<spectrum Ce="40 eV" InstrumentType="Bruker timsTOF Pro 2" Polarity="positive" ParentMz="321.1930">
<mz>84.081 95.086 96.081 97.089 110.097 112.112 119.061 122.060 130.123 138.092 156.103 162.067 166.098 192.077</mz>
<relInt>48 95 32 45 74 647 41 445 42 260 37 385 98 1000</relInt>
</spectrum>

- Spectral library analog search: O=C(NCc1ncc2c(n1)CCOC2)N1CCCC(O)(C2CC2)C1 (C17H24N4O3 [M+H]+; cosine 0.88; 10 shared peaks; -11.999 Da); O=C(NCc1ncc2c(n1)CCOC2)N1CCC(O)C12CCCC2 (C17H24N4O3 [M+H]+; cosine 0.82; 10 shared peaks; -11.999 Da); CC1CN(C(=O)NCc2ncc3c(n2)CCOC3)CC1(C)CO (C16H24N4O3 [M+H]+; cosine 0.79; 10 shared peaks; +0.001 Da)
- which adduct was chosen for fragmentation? [M+H]+
- Neutral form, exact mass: 320.1848
- Which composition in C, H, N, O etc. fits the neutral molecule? C16H24N4O3
- Which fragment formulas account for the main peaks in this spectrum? 192.077 C9H10N3O2+, 122.060 C7H8NO+, 112.112 C7H14N+
- Canonical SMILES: CC(C)(O)C1CCCN1C(=O)NCc1ncc2c(n1)CCOC2
